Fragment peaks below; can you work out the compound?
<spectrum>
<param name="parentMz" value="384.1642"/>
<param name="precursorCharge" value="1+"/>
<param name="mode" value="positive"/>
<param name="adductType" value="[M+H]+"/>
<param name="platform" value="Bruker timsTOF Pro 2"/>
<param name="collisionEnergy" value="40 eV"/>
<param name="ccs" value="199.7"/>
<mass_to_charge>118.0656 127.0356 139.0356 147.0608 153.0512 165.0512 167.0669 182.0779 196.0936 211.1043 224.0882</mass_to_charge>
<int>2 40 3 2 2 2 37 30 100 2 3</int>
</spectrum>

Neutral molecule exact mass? 383.1558
Determine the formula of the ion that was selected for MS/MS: C20H20F2N5O+
MS2 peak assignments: 196.0936 C11H12F2N+; 167.0669 C10H9F2+; 127.0356 C7H5F2+
Which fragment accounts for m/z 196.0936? C11H12F2N+
Which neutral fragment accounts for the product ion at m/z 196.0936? C9H8N4O
Molecular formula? C20H19F2N5O
Degrees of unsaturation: 13
Functional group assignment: amide, benzene ring, pyrrolidine, aryl fluoride
Putative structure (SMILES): n1nn(CC(=O)N2CCC(c3c(F)cccc3F)C2)nc1-c1ccc(C)cc1
